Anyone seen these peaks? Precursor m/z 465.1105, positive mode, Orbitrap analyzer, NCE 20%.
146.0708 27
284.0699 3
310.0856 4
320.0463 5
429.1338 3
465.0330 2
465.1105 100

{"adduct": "[M+H]+", "candidate_formulas": "C22H18Cl2N8 (+0.2 ppm), C19H21ClN6O4S (-0.3 ppm), C14H24ClF2N4O7P (-1.5 ppm), C13H22F2N4O10S (+1.6 ppm); 201 CHNOPSFCl formulas within 5 ppm", "formula": "C22H18Cl2N8", "smiles": "Cc1cnc(-c2cnc(NCCNc3ccc(C#N)cn3)nc2-c2ccc(Cl)cc2Cl)[nH]1"}
